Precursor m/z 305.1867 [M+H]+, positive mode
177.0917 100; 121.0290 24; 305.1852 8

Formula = C17H24N2O3
Precursor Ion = C17H25N2O3+
Fragments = 177.0917 C11H13O2+; 121.0290 C7H5O2+
Smiles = c1(C(=O)N2CCC(C(N)=O)CC2)ccc(OCC(C)C)cc1
Name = 1-[4-(2-methylpropoxy)benzoyl]piperidine-4-carboxamide
Instrument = Bruker timsTOF Pro 2
Collision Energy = 20 eV
Ccs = 180.3
